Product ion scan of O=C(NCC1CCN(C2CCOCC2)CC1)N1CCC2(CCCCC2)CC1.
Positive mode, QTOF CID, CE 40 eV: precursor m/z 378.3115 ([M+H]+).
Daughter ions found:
225.1609/100% C12H21N2O2+, 180.1390/14% C11H18NO+, 154.1600/7% C10H20N+, 153.1032/6% C8H13N2O+, 182.1544/4% C11H20NO+, 141.1031/3% C7H13N2O+
CCS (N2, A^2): 200.8
